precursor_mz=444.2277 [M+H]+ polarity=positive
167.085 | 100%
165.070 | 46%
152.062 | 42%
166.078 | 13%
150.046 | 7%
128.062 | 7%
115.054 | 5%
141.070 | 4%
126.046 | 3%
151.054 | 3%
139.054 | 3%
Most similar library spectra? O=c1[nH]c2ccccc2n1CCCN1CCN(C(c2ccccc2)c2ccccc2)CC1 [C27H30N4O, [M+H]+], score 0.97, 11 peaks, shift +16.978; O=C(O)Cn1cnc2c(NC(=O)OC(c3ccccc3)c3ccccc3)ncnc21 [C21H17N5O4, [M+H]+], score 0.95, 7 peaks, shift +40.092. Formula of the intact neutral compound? C27H29N3O3. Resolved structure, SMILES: c1(OCC)ccc(N2CC(CNC(=O)NC(c3ccccc3)c3ccccc3)CC2=O)cc1. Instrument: Orbitrap ID-X, MSn scans merged into one pseudo-MS2. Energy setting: NCE 15/20/40/60 merged.
